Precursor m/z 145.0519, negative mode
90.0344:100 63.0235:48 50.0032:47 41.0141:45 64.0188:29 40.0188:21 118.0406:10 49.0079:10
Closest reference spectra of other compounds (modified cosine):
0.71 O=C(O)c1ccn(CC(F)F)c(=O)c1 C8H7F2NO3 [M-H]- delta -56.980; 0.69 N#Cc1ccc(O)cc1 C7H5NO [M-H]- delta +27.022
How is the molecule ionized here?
[M-H]-
Neutral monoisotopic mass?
146.0592
What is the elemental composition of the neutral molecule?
C7H6N4
Main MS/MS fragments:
63.0235 C5H3-
Structure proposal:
c1(-c2cccnc2)cn[nH]n1
Instrument:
Orbitrap ID-X
Energy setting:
NCE 60
